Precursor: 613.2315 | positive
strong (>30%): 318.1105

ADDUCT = [2M+Na]+
NEUTRAL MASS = 295.1208
FORMULA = C18H17NO3
INSTRUMENT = Bruker timsTOF Pro 2
COLLISION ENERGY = 40 eV
CCS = 250.2
